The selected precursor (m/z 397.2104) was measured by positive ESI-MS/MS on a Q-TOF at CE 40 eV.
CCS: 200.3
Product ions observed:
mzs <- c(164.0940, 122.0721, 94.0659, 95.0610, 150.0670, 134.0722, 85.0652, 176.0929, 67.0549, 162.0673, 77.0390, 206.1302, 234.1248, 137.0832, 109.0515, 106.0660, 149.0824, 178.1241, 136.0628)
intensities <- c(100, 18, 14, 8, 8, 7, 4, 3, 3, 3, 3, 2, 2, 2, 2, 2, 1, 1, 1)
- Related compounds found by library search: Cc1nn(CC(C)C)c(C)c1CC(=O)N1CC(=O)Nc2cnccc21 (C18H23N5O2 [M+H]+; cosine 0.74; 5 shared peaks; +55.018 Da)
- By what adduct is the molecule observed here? [M+H]+
- Enter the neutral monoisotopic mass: 396.2022
- From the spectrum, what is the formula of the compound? C19H24N8O2
- Major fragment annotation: 176.0929 C8H10N5+; 164.0940 C7H10N5+; 150.0670 C7H8N3O+; 134.0722 C7H8N3+; 122.0721 C6H8N3+; 95.0610 C5H7N2+; 85.0652 C5H9O+; 67.0549 C5H7+
- Connectivity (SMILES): CCNc1cnc(-c2noc(C3CCc4nnn(C5CCOCC5)c4C3)n2)cn1
